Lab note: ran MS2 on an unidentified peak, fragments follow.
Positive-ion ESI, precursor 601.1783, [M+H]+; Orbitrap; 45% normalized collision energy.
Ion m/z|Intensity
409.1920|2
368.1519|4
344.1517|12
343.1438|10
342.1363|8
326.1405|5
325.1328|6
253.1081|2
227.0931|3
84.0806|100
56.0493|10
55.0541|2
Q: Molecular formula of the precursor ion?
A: C31H30ClN6O3S+
Q: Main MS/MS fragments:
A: 326.1405 C20H16N5+; 84.0806 C5H10N+; 56.0493 C3H6N+
Q: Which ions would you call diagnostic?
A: 84.0806 = tetrahydropyridinium (piperidine type)
Q: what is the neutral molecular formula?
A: C31H29ClN6O3S
Q: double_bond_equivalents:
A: 20
Q: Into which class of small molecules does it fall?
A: Organoheterocyclic compounds > Diazines > Pyrimidines and pyrimidine derivatives
Q: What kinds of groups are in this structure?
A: secondary amine, aniline nitrogen, sulfonamide, benzene ring, pyridine, piperidine, pyrimidine
Q: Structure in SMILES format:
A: Cc1ccc2c(NS(=O)(=O)c3ccccc3Cl)cccc2c1Oc1ncccc1-c1ccnc(NC2CCCNC2)n1
Q: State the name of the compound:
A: Kira8
